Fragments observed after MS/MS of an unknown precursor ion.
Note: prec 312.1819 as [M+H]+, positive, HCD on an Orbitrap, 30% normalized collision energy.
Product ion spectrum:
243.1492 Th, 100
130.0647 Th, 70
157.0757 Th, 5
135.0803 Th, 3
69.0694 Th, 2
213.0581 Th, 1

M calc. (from [M+H]+): 312.1819 - 1.0073 = 311.1746 Da
For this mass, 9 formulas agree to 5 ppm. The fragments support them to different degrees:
C17H21N5O 0.0 ppm, 99%
C9H23ClFN9 -0.9 ppm, 58%
C9H25N7O3S +2.1 ppm, 59%
C14H22FN5O2 -3.6 ppm, 96%
C17H21N5O is favoured by the fragmentation data (0.0 ppm; RDBE 10).
Peak-by-peak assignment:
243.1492 C15H19N2O+, loss of C2H3N3
157.0757 C10H9N2+, loss of C7H13N3O
130.0647 C9H8N+, loss of C8H14N4O
Result: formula C17H21N5O, SMILES CC(C)C(Cn1ccnn1)NC(=O)Cn1ccc2ccccc21
